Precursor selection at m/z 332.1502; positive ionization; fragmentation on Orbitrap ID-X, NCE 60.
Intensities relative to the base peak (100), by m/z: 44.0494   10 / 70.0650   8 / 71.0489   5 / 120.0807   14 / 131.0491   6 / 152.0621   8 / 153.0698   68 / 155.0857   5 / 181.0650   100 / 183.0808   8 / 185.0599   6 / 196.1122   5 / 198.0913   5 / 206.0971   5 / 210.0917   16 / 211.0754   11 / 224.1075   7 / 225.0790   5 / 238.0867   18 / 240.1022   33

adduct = [M+H]+
candidate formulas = C19H25NS2 (+0.2 ppm), C11H18F5N5O (-0.7 ppm), C10H23ClFN5O4 (+2.0 ppm), C18H21NO5 (+2.9 ppm), C16H18FN5O2 (-4.6 ppm); 22 CHNOPSFCl formulas within 5 ppm
formula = C18H21NO5
fragments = 240.1022 C15H14NO2+, 238.0867 C15H12NO2+, 210.0917 C14H12NO+, 181.0650 C13H9O+, 120.0807 C8H10N+
class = Alkaloids and derivatives > Amaryllidaceae alkaloids > Tazettine-type amaryllidaceae alkaloids
np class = Alkaloids > Tyrosine alkaloids > Amarylidaceae alkaloids
smiles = COC1C=CC23c4cc5c(cc4COC2(O)CN(C)C3C1)OCO5
name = Tazettine
